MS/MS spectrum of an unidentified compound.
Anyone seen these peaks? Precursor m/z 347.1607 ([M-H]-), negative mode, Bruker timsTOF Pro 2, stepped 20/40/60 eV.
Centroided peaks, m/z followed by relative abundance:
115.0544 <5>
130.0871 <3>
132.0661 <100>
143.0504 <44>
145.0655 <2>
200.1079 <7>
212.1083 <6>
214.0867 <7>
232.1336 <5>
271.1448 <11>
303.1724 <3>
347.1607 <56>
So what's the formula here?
C18H24N2O5
Annotated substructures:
carboxylic acid, amide, methoxy, benzene ring
What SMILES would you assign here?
COCCN(CC(=O)O)C(=O)CC1c2ccccc2CCN1C(C)=O
